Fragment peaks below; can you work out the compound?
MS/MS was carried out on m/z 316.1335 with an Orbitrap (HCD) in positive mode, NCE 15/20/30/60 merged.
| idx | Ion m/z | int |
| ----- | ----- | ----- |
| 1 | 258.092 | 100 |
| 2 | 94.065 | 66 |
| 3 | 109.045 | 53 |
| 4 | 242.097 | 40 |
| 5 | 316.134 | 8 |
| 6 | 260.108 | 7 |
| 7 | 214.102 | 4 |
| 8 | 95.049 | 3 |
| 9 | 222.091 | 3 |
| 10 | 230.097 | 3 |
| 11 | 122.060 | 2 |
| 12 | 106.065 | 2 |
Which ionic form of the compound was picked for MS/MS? [M+H]+. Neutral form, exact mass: 315.1271. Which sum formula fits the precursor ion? C18H19FNO3+. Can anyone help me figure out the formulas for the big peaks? 260.108 C15H15FNO2+; 258.092 C15H13FNO2+; 242.097 C15H13FNO+; 214.102 C14H13FN+; 109.045 C7H6F+; 95.049 C6H7O+; 94.065 C6H8N+. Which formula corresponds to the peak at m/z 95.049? C6H7O+. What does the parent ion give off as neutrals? C3H6O2 (C3H6O2 (methyl acetate or propionic acid)) to 242.097. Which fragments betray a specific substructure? 109.045 = fluorobenzyl. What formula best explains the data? C18H18FNO3. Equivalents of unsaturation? 10. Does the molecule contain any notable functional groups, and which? amide; benzene ring; aryl fluoride. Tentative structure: O=C(Cc1ccc(F)cc1)Nc1cccc(C2OCCCO2)c1. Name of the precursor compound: N-[3-(1,3-dioxan-2-yl)phenyl]-2-(4-fluorophenyl)acetamide.
